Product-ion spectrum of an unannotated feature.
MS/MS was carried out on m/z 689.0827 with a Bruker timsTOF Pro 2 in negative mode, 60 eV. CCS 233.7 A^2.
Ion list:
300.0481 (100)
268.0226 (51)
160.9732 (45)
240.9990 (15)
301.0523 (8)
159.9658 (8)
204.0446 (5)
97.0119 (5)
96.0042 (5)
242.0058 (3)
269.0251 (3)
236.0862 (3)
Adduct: [2M-H]-
Precursor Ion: C24H29N6O10S4-
Fragments: 300.0481 C11H14N3O3S2-; 204.0446 C6H10N3O3S-; 160.9732 C5H5O2S2-; 97.0119 C5H5S-; 96.0042 C5H4S-
Formula: C12H15N3O5S2
Rdbe: 7
Groups: carboxylic acid, methoxy, aniline nitrogen, sulfonamide, thiophene, pyrazole
Name: 4-{[1-(2-methoxyethyl)-1H-pyrazol-4-yl]sulfamoyl}-5-methylthiophene-2-carboxylic acid
Smiles: COCCn1cc(NS(=O)(=O)c2cc(C(=O)O)sc2C)cn1
